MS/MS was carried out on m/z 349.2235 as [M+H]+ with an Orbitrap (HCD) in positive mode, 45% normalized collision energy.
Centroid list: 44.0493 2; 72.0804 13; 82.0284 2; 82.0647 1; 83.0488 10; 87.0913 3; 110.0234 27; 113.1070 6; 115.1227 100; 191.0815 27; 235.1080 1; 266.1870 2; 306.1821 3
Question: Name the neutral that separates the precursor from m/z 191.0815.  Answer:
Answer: C8H18N2O
Question: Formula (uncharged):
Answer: C18H28N4O3
Question: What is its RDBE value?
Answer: 7
Question: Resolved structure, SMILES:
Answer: CCN1CCN(C(=O)CC2CCN(C(=O)c3ocnc3C)CC2)CC1
